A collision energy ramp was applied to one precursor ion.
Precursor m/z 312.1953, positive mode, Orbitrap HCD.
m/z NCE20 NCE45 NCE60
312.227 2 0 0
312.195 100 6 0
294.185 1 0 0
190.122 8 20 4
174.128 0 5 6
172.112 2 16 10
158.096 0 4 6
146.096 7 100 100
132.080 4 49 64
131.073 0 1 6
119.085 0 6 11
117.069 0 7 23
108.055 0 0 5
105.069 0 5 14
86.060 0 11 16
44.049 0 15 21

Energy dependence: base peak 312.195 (C20H26NO2+) at low CE -> 146.096 (C10H12N+) at high CE.
Adduct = [M+H]+
Fragments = 190.122 C12H16NO+; 172.112 C12H14N+; 146.096 C10H12N+; 132.080 C9H10N+; 119.085 C9H11+; 117.069 C9H9+; 105.069 C8H9+; 86.060 C4H8NO+
Formula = C20H25NO2
Smiles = Cc1cccc(C)c1OCC(O)CN1CCc2ccccc2C1
Name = 1-(3,4-dihydroisoquinolin-2(1H)-yl)-3-(2,6-dimethylphenoxy)propan-2-ol
